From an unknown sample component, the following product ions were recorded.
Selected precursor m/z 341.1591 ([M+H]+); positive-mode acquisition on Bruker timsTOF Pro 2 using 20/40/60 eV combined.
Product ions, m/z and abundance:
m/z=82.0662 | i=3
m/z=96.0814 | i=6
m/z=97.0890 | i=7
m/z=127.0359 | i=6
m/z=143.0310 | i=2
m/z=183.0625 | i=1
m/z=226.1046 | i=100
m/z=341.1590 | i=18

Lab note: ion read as [M+H]+, so M = 341.1591 - 1.0073 = 340.1518 Da.
50 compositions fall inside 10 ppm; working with C16H19F3N4O (+2.1 ppm; RDBE 8).
Breaking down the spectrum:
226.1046 C12H14F2NO+, loss of C4H6FN3
127.0359 C7H5F2+, loss of C9H15FN4O
97.0890 C6H11N+, loss of C10H9F3N3O
96.0814 C6H10N+, loss of C10H10F3N3O
Annotation: FCCn1ncnc1CN1CCC(Oc2ccc(F)cc2F)CC1, C16H19F3N4O
